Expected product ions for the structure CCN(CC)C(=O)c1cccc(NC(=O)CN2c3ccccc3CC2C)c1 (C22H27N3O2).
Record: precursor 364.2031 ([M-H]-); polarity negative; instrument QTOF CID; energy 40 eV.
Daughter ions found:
(191.119 100)
(364.204 20)
(163.088 10)
(231.114 8)
(172.077 5)
(144.082 3)
(92.051 2)
CCS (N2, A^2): 196.6
